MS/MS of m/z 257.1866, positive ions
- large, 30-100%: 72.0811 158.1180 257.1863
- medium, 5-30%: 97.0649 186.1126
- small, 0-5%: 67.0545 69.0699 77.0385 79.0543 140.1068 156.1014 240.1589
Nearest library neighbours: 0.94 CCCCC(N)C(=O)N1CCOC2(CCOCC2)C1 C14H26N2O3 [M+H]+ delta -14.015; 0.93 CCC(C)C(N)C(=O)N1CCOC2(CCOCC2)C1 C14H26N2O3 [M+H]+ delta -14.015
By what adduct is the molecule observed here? [M+H]+
Formula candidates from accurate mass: C13H24N2O3 (+2.5 ppm), C11H21FN6 (-7.2 ppm), C13H24F4 (-8.2 ppm)
Give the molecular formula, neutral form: C13H24N2O3
Structure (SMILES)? C1COCCC12CN(C(=O)C(N)CCC)CCO2
Instrument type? Bruker timsTOF Pro 2
Which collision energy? stepped 20/40/60 eV
CCS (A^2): 163.3
